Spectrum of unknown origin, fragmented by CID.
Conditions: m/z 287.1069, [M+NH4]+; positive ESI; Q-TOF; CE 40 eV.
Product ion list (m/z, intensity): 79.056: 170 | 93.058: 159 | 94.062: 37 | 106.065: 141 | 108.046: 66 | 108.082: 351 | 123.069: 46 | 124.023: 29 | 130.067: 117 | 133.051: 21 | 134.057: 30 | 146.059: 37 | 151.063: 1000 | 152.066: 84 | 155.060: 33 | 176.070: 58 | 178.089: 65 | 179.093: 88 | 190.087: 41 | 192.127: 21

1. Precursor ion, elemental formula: C12H19N2O4S+
2. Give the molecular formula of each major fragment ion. 151.063 C8H9NO2+, 108.082 C7H10N+, 106.065 C7H8N+, 93.058 C6H7N+, 79.056 C6H7+
3. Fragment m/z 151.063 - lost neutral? C4H10NO2S
4. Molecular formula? C12H15NO4S
5. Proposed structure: C=CCCS(=O)(=O)Nc1cc(C)cc(C(=O)O)c1
6. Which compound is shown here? 3-(but-3-ene-1-sulfonamido)-5-methylbenzoic acid
